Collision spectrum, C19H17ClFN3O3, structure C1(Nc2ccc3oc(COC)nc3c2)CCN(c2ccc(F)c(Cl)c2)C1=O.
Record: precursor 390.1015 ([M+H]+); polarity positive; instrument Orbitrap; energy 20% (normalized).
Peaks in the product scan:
strong (>30%): 205.0972 [C11H13N2O2+] 358.0748 [C18H14ClFN3O2+]
medium (5-30%): 173.0711 [C10H9N2O+] 390.1010 [C19H18ClFN3O3+]
weak (<5%): 158.0169 [C7H6ClFN+] 159.0552 [C9H7N2O+] 178.0738 185.0711 [C11H9N2O+]
